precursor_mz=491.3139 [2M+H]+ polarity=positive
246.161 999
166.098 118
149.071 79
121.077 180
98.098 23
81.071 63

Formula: C14H19N3O
Precursor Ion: C28H39N6O2+
Fragments: 246.161 C14H20N3O+, 166.098 C8H12N3O+, 121.077 C7H9N2+
Name: N-{bicyclo[3.1.0]hexan-3-yl}-4,5,6,7-tetrahydro-1H-indazole-6-carboxamide
Smiles: O=C(NC1CC2CC2C1)C1CCc2cn[nH]c2C1
Instrument: Bruker timsTOF Pro 2
Collision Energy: stepped 20/40/60 eV
Ccs: 228.3
